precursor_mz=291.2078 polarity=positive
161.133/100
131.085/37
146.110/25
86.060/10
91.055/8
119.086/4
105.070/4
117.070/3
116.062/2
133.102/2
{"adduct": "[M+H]+", "formula": "C17H26N2O2", "precursor_ion": "C17H27N2O2+", "diagnostic_ions": "91.055 = benzyl/tropylium", "smiles": "CC(NC(=O)C1COCCN1)c1ccc(C(C)(C)C)cc1", "instrument": "Bruker timsTOF Pro 2", "collision_energy": "stepped 20/40/60 eV", "ccs": "184.9"}
